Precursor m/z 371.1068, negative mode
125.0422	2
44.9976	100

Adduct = [M+HCOO]-
Candidate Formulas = C18H18N2O2S (-0.9 ppm), C15H16F2N2O4 (+2.4 ppm), C12H21Cl2FN4O (+2.9 ppm); 32 CHNOPSFCl formulas within 5 ppm
Formula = C18H18N2O2S
Groups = amide; pyridine; furan; thiophene
Smiles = Cc1ccsc1CCC(=O)NCc1cncc(-c2ccoc2)c1
Instrument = Orbitrap ID-X
Collision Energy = NCE 60
